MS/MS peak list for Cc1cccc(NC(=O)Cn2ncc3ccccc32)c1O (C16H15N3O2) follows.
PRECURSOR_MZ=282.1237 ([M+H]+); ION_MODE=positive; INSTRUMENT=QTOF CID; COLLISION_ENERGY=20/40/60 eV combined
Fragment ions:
* [77.0392]=27
* [103.0547]=20
* [104.0504]=15
* [131.0608]=100
* [136.0760]=15
* [146.0605]=36
* [264.1133]=56
* [282.1241]=5
Ion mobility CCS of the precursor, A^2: 166.3
